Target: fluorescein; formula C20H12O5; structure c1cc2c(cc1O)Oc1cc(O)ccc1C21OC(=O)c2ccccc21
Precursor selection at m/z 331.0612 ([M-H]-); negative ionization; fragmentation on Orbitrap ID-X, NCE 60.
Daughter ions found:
m/z 41.003:10 <C2HO-> / 215.086:6 / 217.065:5 / 230.073:3 / 241.065:3 <C18H9O-> / 243.081:10 <C18H11O-> / 246.068:3 / 258.068:4 <C18H10O2-> / 259.075:3 <C18H11O2-> / 285.055:100 <C19H9O3-> / 286.063:11 <C19H10O3-> / 287.070:7 <C19H11O3->
